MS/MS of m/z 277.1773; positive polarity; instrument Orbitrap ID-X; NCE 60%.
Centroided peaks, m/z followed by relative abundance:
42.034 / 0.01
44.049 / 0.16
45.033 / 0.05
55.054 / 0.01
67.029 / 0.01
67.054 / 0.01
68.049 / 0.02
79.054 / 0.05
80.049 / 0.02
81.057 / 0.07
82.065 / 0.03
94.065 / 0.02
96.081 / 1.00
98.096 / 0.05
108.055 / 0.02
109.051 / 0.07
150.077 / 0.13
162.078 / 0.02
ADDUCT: [M+H]+
FORMULA: C13H20N6O
SMILES: COCC1(CNc2cc(C)nc3ncnn23)CCCN1
